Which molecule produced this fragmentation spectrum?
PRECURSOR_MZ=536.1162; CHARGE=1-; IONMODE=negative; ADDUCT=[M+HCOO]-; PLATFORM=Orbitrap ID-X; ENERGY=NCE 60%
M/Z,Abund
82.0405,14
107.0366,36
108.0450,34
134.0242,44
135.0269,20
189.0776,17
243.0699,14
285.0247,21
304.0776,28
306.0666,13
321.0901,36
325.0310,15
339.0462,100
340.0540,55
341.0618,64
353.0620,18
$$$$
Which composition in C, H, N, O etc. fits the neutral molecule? C25H22ClN5O2S. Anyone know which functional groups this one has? amide; phenol; benzene ring; thiophene; aryl chloride. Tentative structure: Cc1sc2c(c1C)C(c1ccc(Cl)cc1)=NC(CC(=O)Nc1ccc(O)cc1)c1nnc(C)n1-2. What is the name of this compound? birabresib.
